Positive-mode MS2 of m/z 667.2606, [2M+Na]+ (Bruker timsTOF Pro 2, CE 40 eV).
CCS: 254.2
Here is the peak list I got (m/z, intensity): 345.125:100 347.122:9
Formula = C16H22N2O3S
Precursor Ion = C32H44N4NaO6S2+
